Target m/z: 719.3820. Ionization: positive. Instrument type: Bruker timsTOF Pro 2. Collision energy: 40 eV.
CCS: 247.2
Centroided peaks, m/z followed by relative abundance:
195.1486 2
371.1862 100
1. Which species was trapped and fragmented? [2M+Na]+
2. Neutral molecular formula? C18H25FN4O2
3. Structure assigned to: N-[(5-cyano-2-fluorophenyl)methyl]-4-(2-hydroxy-2-methylpropyl)-2-methylpiperazine-1-carboxamide
4. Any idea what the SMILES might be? CC1CN(CC(C)(C)O)CCN1C(=O)NCc1cc(C#N)ccc1F
